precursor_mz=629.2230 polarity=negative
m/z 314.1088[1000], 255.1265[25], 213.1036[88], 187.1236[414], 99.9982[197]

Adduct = [2M-H]-
Neutral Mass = 315.1154
Formula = C15H17N5OS
Fragments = 314.1088 C15H16N5OS-; 213.1036 C13H13N2O-; 187.1236 C12H15N2-; 99.9982 C2H2N3S-
Smiles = CCc1cccc2c(CCNC(=O)Nc3nncs3)c[nH]c12
Name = 3-[2-(7-ethyl-1H-indol-3-yl)ethyl]-1-(1,3,4-thiadiazol-2-yl)urea
Instrument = Bruker timsTOF Pro 2
Collision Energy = 20/40/60 eV combined
Ccs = 227.7
